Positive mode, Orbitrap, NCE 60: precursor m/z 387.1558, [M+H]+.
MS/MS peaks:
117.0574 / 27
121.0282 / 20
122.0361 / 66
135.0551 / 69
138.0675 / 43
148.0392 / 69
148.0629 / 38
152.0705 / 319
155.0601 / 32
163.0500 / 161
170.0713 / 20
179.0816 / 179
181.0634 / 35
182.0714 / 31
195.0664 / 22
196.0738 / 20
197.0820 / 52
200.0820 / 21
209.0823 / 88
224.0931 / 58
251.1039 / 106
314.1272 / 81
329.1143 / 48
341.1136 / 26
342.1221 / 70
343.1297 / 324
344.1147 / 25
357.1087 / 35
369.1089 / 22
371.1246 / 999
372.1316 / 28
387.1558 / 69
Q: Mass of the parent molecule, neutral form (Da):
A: 386.1491
Q: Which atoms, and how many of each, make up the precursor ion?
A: C21H19N6O2+
Q: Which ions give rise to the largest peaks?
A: 371.1246 C20H15N6O2+, 343.1297 C19H15N6O+, 329.1143 C18H13N6O+, 251.1039 C13H11N6+, 122.0361 C7H6O2+
Q: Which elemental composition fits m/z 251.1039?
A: C13H11N6+
Q: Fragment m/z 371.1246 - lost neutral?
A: CH4
Q: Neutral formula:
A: C21H18N6O2
Q: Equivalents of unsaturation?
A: 16
Q: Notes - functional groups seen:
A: methoxy, benzene ring, pyrazole, pyrimidine
Q: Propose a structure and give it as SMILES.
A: COc1ccc(-c2nc3c4cnn(-c5ccccc5C)c4ncn3n2)cc1OC
